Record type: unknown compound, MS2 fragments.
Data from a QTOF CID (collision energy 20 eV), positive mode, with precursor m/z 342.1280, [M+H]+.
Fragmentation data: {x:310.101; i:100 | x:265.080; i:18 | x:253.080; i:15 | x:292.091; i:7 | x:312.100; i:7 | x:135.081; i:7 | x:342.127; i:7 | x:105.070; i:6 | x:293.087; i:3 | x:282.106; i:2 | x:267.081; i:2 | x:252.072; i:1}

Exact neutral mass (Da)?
341.1198
Precursor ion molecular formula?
C18H20N3O2S+
Key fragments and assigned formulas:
310.101 C17H16N3OS+, 292.091 C17H14N3S+, 135.081 C9H11O+, 105.070 C8H9+
Interpret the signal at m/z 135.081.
C9H11O+
Parent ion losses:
CH4O (methanol) to 310.101
Formula:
C18H19N3O2S
How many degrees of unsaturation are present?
11
Contained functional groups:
amide, methoxy, benzene ring, thiophene, pyrazole
2D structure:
COCc1cccc(CNC(=O)Cn2ccc(-c3ccsc3)n2)c1
